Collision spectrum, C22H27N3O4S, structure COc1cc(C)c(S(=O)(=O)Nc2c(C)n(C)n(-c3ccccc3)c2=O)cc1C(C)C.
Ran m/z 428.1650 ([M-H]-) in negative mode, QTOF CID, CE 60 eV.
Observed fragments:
133.068:0.048
148.089:1.000
163.113:0.550 (C11H15O-)
164.083:0.133
212.052:0.073
227.075:0.218 (C11H15O3S-)
245.165:0.030
Collision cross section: 204.7
